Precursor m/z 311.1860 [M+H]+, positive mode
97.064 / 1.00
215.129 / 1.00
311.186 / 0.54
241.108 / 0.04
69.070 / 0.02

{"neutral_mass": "310.1794", "candidate_formulas": "C18H30S2 (-0.5 ppm), C18H22N4O (-2.1 ppm), C13H22F4N4 (+2.1 ppm); 11 CHNOPSFCl formulas within 5 ppm", "formula": "C18H22N4O", "precursor_ion": "C18H23N4O+", "fragments": "241.108 C13H13N4O+, 215.129 C12H15N4+, 97.064 C6H9O+", "rdbe": "10", "groups": "amide, nitrile, pyridine, pyrrolidine", "smiles": "CC1(C)CC1C(=O)N1CC2CN(c3ccc(C#N)cn3)CC2C1", "instrument": "Orbitrap ID-X", "collision_energy": "NCE 20"}
